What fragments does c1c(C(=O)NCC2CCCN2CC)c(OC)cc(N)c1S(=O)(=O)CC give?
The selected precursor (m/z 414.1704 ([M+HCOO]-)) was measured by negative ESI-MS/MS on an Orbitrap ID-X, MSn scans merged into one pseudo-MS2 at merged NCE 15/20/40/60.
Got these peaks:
above 30% of base peak: [44.9977 / 368.1636]
5-30%: [134.0244 / 156.0120 / 163.0507 / 184.0431 / 261.1473 / 276.1707]
